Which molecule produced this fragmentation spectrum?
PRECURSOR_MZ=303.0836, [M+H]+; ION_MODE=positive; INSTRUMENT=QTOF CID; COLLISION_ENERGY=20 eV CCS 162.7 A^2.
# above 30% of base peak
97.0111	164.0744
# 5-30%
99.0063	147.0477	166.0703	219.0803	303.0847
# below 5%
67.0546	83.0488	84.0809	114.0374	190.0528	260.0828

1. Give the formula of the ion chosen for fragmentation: C12H19N2O3S2+
2. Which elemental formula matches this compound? C12H18N2O3S2
3. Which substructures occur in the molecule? urea; thiophene
4. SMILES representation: CS(=O)(=O)CC1(CNC(=O)NCc2cccs2)CC1
5. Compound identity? 3-{[1-(methanesulfonylmethyl)cyclopropyl]methyl}-1-[(thiophen-2-yl)methyl]urea
